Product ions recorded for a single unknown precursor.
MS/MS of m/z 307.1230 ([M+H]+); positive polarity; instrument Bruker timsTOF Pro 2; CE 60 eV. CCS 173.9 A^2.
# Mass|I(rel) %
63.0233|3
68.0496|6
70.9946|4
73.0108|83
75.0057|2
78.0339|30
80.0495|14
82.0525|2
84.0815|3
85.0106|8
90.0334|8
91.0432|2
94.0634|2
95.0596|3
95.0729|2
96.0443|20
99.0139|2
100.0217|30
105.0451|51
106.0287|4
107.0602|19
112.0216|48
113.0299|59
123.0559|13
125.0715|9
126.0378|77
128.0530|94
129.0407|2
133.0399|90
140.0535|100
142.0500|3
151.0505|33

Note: [M+H]+ assumed; M = 307.1230 - 1.0073 = 306.1157 Da.
Entry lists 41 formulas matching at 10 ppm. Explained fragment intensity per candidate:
C11H19FN4O3S -1.5 ppm, 88%
C14H18N4O2S +2.2 ppm, 99%
C9H19ClN8S +5.0 ppm, 94%
Formula C14H18N4O2S matches the most product ion signal (+2.2 ppm, 8 rings plus double bonds).
So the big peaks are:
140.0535 C7H10NS+, loss of C7H9N3O2
133.0399 C7H5N2O+, loss of C7H14N2OS
128.0530 C6H10NS+, loss of C8H9N3O2
126.0378 C6H8NS+, loss of C8H11N3O2
113.0299 C5H7NS+, loss of C9H12N3O2
The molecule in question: 3-[2-(5-methyl-1,3-thiazol-2-yl)propyl]-1-(5-methyl-6-oxo-1,6-dihydropyridin-3-yl)urea (C14H18N4O2S), SMILES Cc1cnc(C(C)CNC(=O)Nc2c[nH]c(=O)c(C)c2)s1.
